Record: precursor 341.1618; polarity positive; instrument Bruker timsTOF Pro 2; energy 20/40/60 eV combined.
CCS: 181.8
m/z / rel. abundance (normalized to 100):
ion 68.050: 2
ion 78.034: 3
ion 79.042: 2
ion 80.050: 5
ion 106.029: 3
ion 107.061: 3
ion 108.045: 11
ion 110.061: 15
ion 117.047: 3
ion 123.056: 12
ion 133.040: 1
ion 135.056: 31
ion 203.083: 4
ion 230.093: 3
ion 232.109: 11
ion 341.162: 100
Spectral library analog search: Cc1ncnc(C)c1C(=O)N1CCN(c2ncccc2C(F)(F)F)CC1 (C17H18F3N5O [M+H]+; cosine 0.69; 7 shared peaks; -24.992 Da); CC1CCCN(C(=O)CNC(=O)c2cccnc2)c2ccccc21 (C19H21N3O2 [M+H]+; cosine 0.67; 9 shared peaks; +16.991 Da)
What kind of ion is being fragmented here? [M+H]+
Suggest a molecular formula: C18H20N4O3
Assigned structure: Cc1noc(C)c1CN(Cc1c(C)noc1C)C(=O)c1cccnc1
